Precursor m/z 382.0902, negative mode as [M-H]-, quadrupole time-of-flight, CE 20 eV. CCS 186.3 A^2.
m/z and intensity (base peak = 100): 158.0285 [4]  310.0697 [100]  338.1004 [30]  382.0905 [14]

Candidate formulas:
C16H21N3O4S2 (+0.3 ppm), C13H17ClF3N5O3 (+0.7 ppm), C8H21Cl2F2N9S (-2.9 ppm), C14H20F2NO7P (+7.7 ppm), C10H21Cl2F2N5O4 (+9.4 ppm); 143 CHNOPSFCl formulas within 10 ppm
What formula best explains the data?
C16H21N3O4S2
Write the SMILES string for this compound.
OC(=O)c1cc(S(=O)(=O)N2CCN(Cc3cccs3)CC2)cn1CC
